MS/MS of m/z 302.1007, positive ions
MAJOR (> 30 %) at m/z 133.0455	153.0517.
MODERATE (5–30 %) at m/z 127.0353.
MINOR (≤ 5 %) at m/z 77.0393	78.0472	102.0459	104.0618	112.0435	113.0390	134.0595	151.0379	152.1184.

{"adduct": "[M+H]+", "neutral_mass": "301.0926", "formula": "C14H14F3NO3", "groups": "carboxylic acid; amide; benzene ring; trifluoromethyl", "smiles": "CC(NC(=O)C1CC1C(=O)O)c1ccc(C(F)(F)F)cc1", "instrument": "Bruker timsTOF Pro 2", "collision_energy": "60 eV", "ccs": "170.8"}
